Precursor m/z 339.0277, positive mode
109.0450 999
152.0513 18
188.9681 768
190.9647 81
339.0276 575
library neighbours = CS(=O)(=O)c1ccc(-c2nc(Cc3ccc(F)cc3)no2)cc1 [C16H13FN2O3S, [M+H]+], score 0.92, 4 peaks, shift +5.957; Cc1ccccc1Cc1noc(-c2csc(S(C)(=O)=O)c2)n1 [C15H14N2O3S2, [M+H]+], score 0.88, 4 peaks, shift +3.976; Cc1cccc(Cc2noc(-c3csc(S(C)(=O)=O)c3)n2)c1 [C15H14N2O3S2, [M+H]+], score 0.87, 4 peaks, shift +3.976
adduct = [M+H]+
candidate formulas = C14H11FN2O3S2 (+2.7 ppm), C10H11FN2O8S (-4.7 ppm), C15H4F2N6S (+5.3 ppm); 128 CHNOPSFCl formulas within 10 ppm
formula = C14H11FN2O3S2
diagnostic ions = 109.0450 = fluorobenzyl
smiles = CS(=O)(=O)c1cc(-c2nc(Cc3ccccc3F)no2)cs1
name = 3-[(2-fluorophenyl)methyl]-5-(5-methanesulfonylthiophen-3-yl)-1,2,4-oxadiazole
instrument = Bruker timsTOF Pro 2
collision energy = 20 eV
ccs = 176.1
